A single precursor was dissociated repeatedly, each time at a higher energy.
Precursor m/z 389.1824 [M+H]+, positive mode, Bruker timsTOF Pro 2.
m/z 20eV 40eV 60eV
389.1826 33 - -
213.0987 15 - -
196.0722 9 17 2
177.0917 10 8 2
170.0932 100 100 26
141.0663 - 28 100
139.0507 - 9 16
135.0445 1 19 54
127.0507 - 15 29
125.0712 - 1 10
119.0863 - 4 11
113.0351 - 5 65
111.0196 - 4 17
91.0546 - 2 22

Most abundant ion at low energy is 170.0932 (C7H12N3O2+); at high energy it is 141.0663 (C6H9N2O2+).
FORMULA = C19H24N4O5
SMILES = CN1C(=O)NC2(CCN(C(=O)NCC(C)(C)c3ccc4c(c3)OCO4)C2)C1=O
NAME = N-[2-(1,3-dioxaindan-5-yl)-2-methylpropyl]-3-methyl-2,4-dioxo-1,3,7-triazaspiro[4.4]nonane-7-carboxamide
